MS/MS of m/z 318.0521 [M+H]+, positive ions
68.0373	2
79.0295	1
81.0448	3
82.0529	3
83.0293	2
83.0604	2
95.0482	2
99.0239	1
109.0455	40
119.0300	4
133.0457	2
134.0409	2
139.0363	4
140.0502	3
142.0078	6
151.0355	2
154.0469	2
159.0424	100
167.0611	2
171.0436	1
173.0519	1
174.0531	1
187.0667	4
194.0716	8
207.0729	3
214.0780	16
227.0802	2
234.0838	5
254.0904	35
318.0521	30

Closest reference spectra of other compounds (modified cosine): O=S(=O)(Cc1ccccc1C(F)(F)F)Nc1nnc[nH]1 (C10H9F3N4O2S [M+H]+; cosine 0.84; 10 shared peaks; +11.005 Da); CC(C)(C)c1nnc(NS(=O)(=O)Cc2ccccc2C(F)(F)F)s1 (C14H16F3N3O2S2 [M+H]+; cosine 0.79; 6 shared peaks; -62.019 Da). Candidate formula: C12H10F3N3O2S. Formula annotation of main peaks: 159.0424 C8H6F3+; 81.0448 C4H5N2+. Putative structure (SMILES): O=S(=O)(Cc1ccccc1C(F)(F)F)Nc1cnccn1. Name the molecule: N-(pyrazin-2-yl)-1-[2-(trifluoromethyl)phenyl]methanesulfonamide. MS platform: Bruker timsTOF Pro 2. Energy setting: stepped 20/40/60 eV. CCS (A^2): 162.4.
